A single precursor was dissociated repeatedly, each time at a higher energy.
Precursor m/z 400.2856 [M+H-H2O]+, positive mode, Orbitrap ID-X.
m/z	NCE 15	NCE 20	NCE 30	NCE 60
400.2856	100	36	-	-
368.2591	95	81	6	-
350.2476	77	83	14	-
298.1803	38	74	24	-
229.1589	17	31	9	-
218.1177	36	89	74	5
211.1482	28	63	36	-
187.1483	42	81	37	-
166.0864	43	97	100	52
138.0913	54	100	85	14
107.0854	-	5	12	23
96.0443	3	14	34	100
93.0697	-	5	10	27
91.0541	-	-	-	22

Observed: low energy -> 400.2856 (C25H38NO3+) base peak; high energy -> 96.0443 (C5H6NO+) base peak.
Fragments: 368.2591 C24H34NO2+, 350.2476 C24H32NO+, 298.1803 C19H24NO2+, 229.1589 C16H21O+, 218.1177 C13H16NO2+, 107.0854 C8H11+, 96.0443 C5H6NO+
Formula: C25H39NO4
Class: Organoheterocyclic compounds > Isoindoles and derivatives > Isoindolines
Smiles: COC1CC(=O)C23C(=O)NC(CC(C)C)C2C(C)C(C)=CC3C=C(C)CCCC1O
